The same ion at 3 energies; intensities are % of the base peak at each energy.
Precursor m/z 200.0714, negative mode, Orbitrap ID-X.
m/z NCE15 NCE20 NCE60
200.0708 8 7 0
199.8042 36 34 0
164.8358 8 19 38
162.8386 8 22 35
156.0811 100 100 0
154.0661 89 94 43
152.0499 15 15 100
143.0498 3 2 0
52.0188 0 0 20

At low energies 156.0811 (C11H10N-) dominates the spectrum; 152.0499 (C11H6N-) does so at high energies.
{"adduct": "[M-H]-", "fragments": "156.0811 C11H10N-; 154.0661 C11H8N-; 152.0499 C11H6N-; 52.0188 C3H2N-", "formula": "C12H11NO2", "smiles": "C1CC(C#N)(C(=O)O)Cc2ccccc21"}
